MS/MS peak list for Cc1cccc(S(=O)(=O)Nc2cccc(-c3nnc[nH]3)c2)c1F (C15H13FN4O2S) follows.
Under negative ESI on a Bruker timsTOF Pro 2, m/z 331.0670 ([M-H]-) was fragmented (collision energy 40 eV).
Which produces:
131.0486 19
154.9975 4
157.0517 13
158.0596 100
169.0513 3
190.0662 4
204.0694 6
205.0770 20
218.0850 20
219.0916 18
245.0837 4
246.0907 4
247.0976 5
248.0714 5
262.0849 4
263.0937 15
267.1044 6
283.0548 3
311.0605 4
331.0672 3
CCS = 168.1
